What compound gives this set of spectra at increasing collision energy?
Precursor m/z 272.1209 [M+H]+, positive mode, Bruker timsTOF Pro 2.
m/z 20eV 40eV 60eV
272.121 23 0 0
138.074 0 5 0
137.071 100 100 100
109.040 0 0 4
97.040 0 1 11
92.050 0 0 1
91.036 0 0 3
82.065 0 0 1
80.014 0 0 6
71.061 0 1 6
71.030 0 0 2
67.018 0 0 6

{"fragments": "137.071 C7H9N2O+; 97.040 C4H5N2O+", "formula": "C12H15F2N3O2", "smiles": "O=C(NCc1cc2n(n1)CCCO2)C1CC1C(F)F"}
